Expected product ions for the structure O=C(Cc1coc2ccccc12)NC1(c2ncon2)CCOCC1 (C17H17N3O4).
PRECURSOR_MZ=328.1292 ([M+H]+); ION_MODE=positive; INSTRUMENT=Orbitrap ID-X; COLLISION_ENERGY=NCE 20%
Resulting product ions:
100.0757  10 (C5H10NO+),
123.0553  38 (C6H7N2O+),
131.0492  35 (C9H7O+),
141.0659  8 (C6H9N2O2+),
153.0659  100 (C7H9N2O2+),
170.0926  63 (C7H12N3O2+),
176.0708  38 (C10H10NO2+),
328.1295  9 (C17H18N3O4+)
